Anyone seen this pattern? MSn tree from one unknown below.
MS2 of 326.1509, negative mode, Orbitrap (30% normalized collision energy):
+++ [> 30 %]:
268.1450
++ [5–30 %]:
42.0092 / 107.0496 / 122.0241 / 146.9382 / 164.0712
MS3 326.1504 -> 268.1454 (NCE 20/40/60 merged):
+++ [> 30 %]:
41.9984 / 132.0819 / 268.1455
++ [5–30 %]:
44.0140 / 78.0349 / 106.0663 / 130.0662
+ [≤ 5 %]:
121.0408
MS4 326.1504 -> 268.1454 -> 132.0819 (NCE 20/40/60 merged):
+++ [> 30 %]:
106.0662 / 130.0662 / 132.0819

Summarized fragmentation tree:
C18H20N3O3- -(C2H2O2)-> C16H18N3O- -(C7H8N2O)-> C9H10N-
Q: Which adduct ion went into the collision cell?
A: [M-H]-
Q: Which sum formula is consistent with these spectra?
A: C18H21N3O3
Q: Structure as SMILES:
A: Cc1ccc(OCC(=O)NCCCNC(=O)c2cccnc2)cc1
